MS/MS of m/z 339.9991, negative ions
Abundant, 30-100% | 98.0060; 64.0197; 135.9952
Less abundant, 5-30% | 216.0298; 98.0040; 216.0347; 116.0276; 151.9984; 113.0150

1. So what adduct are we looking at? [M-H]-
2. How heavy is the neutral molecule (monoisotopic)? 341.0059
3. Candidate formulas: C13H12ClN3O2S2 (+1.3 ppm), C16H5F2N3O2S (-2.0 ppm), C6H15Cl2FN5O2PS (+5.5 ppm), C10H12FNO7S2 (+7.2 ppm); 109 CHNOPSFCl formulas within 10 ppm
4. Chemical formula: C13H12ClN3O2S2
5. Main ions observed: 135.9952 C7H3ClN-, 98.0060 C4H4NS-, 98.0040 C7N-
6. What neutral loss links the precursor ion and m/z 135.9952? C6H8N2O2S2
7. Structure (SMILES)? Cc1cnc(C(C)NS(=O)(=O)c2cc(Cl)ccc2C#N)s1
8. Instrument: Bruker timsTOF Pro 2
9. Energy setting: 60 eV
10. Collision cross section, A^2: 171.5
